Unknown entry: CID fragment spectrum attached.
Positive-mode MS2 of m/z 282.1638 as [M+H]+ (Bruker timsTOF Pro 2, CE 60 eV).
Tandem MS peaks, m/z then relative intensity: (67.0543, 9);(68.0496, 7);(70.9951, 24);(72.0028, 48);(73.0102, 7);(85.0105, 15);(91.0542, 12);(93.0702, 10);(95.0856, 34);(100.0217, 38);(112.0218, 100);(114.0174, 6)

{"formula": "C14H23N3OS", "groups": "amide, secondary amine, thiazole", "name": "3-cyclohexyl-3-{[(4-methyl-1,3-thiazol-2-yl)methyl]amino}propanamide", "smiles": "O=C(N)CC(NCc1nc(C)cs1)C1CCCCC1"}
